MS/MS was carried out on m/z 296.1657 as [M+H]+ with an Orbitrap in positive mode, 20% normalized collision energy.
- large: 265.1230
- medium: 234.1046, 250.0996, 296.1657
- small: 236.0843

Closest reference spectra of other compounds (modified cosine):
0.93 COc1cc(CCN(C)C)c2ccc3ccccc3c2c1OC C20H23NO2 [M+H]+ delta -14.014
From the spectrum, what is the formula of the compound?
C19H21NO2
Assigned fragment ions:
265.1230 C18H17O2+; 250.0996 C17H14O2+; 234.1046 C17H14O+
Structure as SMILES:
c1cccc2c1-c1c(OC)c(OC)cc3c1C(C2)N(C)CC3
Record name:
Nuciferine
